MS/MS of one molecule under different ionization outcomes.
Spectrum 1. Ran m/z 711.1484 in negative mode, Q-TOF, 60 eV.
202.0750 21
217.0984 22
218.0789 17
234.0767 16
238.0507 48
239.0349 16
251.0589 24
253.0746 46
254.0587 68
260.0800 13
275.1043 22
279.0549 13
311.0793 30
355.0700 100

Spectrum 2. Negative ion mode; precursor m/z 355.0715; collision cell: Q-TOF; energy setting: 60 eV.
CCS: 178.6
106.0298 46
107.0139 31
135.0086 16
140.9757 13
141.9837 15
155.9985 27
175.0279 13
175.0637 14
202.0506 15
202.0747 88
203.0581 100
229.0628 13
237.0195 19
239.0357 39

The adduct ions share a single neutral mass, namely 356.0778 from 711.1484 as [2M-H]-, 356.0788 from 355.0715 as [M-H]-.
What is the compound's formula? C15H17ClN2O6. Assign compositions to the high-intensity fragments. from the [M-H]- precursor, 202.0747 C11H10N2O2-, 202.0506 C11H8NO3-, 155.9985 C7H5ClO2-, 107.0139 C6H3O2-, 106.0298 C6H4NO-. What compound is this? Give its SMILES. COc1cc(C(=O)N2CCCC2C(=O)O)cc(Cl)c1OCC(N)=O.
